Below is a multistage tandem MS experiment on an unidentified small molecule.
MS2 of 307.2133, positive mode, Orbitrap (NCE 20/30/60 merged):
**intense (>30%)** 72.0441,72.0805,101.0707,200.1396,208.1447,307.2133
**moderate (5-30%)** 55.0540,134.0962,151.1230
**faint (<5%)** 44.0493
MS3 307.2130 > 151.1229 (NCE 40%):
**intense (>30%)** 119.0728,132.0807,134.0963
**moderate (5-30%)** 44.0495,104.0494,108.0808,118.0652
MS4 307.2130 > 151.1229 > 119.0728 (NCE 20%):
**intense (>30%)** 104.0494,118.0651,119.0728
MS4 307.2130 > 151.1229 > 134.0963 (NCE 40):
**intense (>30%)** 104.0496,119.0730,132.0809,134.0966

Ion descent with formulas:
C16H27N4O2+ -(C7H12N2O2)-> C9H15N2+ -(CH6N)-> C8H9N+
C16H27N4O2+ -(C7H12N2O2)-> C9H15N2+ -(H3N)-> C9H12N+
1. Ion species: [M+H]+
2. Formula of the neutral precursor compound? C16H26N4O2
3. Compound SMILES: C(N)(C(=O)NCC(=O)NCCN(C)c1ccccc1)C(C)C
